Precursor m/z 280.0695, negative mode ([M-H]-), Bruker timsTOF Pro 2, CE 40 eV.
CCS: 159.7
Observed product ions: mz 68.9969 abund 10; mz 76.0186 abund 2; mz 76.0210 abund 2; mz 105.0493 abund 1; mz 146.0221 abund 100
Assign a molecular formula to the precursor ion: C13H9F3N3O-
Assigned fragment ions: 146.0221 C6H3F3N-; 68.9969 CF3-
Which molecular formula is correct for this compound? C13H10F3N3O
Structural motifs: amide, pyridine, trifluoromethyl
Enter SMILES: O=C(NCc1ccccn1)c1ccc(C(F)(F)F)nc1
